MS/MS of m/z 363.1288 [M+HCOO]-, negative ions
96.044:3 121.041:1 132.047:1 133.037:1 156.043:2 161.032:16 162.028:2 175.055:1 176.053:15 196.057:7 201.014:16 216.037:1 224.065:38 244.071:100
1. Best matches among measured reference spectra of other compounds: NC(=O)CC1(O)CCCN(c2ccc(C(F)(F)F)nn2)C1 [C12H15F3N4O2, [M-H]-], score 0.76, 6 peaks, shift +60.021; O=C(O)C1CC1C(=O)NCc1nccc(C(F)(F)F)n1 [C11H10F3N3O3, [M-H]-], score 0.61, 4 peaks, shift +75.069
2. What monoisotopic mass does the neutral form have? 318.1304
3. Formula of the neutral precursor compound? C13H17F3N4O2
4. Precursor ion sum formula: C14H18F3N4O4-
5. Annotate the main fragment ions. 244.071 C10H9F3N3O-; 224.065 C10H8F2N3O-
6. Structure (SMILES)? CNC(=O)CC1(O)CCCN(c2ccc(C(F)(F)F)nn2)C1
7. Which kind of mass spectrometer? Bruker timsTOF Pro 2
8. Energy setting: 40 eV
9. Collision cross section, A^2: 177.3
